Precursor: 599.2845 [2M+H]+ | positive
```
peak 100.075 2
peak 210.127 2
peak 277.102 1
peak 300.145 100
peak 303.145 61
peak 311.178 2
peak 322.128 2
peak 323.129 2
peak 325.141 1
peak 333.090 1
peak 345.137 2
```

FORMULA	C15H17N5O2
PRECURSOR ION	C30H35N10O4+
FRAGMENTS	300.145 C15H18N5O2+
SMILES	CC(C)C(O)Cn1cnc2c(nnn2-c2ccccc2)c1=O
INSTRUMENT	Bruker timsTOF Pro 2
COLLISION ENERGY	20 eV
CCS	239.9
